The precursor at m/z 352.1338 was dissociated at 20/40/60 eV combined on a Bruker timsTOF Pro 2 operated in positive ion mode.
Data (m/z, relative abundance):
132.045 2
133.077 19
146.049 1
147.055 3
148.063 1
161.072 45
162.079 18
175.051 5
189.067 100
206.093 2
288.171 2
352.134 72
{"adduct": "[M+H]+", "neutral_mass": "351.1253", "fragments": "189.067 C10H9N2O2+, 175.051 C9H7N2O2+, 162.079 C9H10N2O+, 161.072 C9H9N2O+, 133.077 C8H9N2+", "formula": "C16H21N3O4S", "groups": "amide, aniline nitrogen, benzene ring", "smiles": "CN(C)c1nc2cc(C(=O)NCC3CCCS(=O)(=O)C3)ccc2o1"}
